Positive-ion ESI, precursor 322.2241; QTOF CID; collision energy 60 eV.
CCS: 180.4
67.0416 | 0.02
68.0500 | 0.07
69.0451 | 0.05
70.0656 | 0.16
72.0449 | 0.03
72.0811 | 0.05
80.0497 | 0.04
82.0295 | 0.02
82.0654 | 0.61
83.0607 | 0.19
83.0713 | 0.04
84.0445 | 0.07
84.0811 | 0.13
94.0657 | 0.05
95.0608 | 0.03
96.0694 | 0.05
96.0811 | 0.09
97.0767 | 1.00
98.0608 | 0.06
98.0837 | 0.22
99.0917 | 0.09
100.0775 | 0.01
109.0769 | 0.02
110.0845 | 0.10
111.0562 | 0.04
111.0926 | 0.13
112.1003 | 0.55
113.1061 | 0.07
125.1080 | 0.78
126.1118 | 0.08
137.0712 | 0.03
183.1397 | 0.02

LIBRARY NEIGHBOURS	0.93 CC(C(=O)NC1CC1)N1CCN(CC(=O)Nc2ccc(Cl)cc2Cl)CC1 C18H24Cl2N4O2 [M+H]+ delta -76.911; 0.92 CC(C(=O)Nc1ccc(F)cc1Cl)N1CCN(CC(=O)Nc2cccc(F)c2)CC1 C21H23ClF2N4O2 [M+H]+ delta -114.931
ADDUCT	[M+H]+
FORMULA	C16H27N5O2
FRAGMENTS	125.1080 C7H13N2+; 112.1003 C6H12N2+; 111.0926 C6H11N2+; 97.0767 C5H9N2+; 84.0811 C5H10N+; 83.0607 C4H7N2+; 82.0654 C5H8N+; 70.0656 C4H8N+
GROUPS	amide; tertiary amine; piperazine; pyrimidine
SMILES	Cc1cc(O)nc(C(C)N2CCN(CC(=O)NC(C)C)CC2)n1
